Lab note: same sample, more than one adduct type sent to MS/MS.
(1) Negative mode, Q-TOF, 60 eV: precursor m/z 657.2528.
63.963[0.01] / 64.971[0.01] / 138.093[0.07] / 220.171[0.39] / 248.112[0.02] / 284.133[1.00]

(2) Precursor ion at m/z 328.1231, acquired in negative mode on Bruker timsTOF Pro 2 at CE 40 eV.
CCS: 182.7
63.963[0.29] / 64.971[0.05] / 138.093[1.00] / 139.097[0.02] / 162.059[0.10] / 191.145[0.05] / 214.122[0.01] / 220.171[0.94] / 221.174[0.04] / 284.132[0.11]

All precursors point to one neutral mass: 329.1300 from 657.2528 as [2M-H]-; 329.1304 from 328.1231 as [M-H]-.
From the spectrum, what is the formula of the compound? C15H23NO5S
Which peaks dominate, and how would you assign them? from the [M-H]- precursor, 284.132 C14H22NO3S-; 220.171 C14H22NO-; 162.059 C6H12NO2S-; 138.093 C8H12NO-; 63.963 O2S-
Q: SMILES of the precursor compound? O=C(O)C1(C(=O)NCC2CCS(=O)(=O)CC2)CC2(CCC2)C1
